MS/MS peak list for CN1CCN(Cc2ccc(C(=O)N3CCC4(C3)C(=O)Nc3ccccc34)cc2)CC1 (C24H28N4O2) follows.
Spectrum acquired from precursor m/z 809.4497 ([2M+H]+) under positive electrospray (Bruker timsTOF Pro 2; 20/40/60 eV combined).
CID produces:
small peaks, below 5% at m/z 277.1343 [C18H17N2O+].
mid-size peaks, 5-30% at m/z 305.1285 [C19H17N2O2+],217.1340 [C13H17N2O+].
big peaks, above 30% of base peak at m/z 405.2295 [C24H29N4O2+].
CCS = 287.6
